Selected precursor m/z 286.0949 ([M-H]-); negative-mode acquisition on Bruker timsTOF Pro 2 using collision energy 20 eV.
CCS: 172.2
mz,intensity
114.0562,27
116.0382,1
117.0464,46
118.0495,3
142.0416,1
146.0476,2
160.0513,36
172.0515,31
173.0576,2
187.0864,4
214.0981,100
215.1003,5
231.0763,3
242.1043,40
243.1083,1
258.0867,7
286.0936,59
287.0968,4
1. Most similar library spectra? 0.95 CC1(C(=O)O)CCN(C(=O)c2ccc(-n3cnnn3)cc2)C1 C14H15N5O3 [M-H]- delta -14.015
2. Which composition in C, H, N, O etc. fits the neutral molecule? C13H13N5O3
3. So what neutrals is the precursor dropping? CO2 (carbon dioxide) to 242.1043
4. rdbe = 10
5. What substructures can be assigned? carboxylic acid; amide; benzene ring; pyrrolidine
6. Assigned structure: O=C(O)C1CCN(C(=O)c2ccc(-n3cnnn3)cc2)C1
